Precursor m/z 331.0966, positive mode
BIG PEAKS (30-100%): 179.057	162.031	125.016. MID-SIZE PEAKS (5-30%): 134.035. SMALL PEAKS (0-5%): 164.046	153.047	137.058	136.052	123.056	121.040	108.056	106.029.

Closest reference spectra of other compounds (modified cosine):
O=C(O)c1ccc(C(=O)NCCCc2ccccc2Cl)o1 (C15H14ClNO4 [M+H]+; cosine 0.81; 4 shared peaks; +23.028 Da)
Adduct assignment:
[M+H]+
Uncharged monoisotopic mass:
330.0884
Formula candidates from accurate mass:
C16H15ClN4O2 (+2.9 ppm), C10H17ClF2N4O4 (-4.0 ppm), C15H19ClO6 (+7.0 ppm); 83 CHNOPSFCl formulas within 10 ppm
Based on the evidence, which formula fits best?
C16H15ClN4O2
Which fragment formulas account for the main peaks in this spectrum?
179.057 C7H7N4O2+; 162.031 C7H4N3O2+; 134.035 C6H4N3O+; 125.016 C7H6Cl+; 108.056 C5H6N3+
Please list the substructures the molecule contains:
amide, benzene ring, pyridine, aryl chloride
Molecular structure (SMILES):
CCC(NC(=O)c1ccc2n[nH]c(=O)n2c1)c1cccc(Cl)c1
MS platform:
Bruker timsTOF Pro 2
Energy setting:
40 eV
Collision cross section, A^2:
186.1
